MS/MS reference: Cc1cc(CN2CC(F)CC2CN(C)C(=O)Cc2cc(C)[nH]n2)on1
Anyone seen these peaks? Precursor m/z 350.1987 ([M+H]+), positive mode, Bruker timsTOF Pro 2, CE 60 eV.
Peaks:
Ion m/z  I(rel)  assignment
68.050  12  C4H6N+
79.055  3
80.050  6
81.058  3
82.066  4  C5H8N+
94.066  14
95.061  100
96.045  95
96.082  4  C6H10N+
102.072  6  C5H9FN+
106.066  3
108.081  5
112.056  2  C6H7FN+
114.072  25  C6H9FN+
116.088  3  C6H11FN+
118.066  3
123.056  18
126.072  4  C7H9FN+
128.087  4  C7H11FN+
197.109  7  C10H14FN2O+
CCS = 179.2
